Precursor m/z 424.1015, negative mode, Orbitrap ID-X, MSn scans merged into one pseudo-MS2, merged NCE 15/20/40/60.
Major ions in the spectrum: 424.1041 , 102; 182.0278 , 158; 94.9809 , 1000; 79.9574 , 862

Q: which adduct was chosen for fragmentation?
[M+Cl]-
Which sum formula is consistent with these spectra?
C18H20FN5O2S
Present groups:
alcohol; urea; benzene ring; thiophene; aryl fluoride
Canonical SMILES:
Cc1c(NC(=O)NC(CCO)c2cccs2)nnn1Cc1ccccc1F
